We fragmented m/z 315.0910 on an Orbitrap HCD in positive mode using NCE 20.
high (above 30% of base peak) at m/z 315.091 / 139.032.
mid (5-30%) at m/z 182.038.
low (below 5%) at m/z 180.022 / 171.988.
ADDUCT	[M+H]+
FORMULA	C15H14N4O2S
FRAGMENTS	182.038 C7H8N3OS+, 139.032 C6H7N2S+
GROUPS	amide, methoxy, benzene ring, imidazole, thiazole
SMILES	COc1cccc(C=NNC(=O)c2c(C)nc3sccn23)c1
